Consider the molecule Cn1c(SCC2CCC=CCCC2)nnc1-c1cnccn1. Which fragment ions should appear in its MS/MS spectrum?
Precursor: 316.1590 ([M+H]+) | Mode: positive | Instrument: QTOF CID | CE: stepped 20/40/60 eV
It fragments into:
intense, >30%:
194.0509
moderate, 5-30%:
81.0706 120.0565
faint, <5%:
316.1597 135.0675 79.0549 123.1178 119.0487
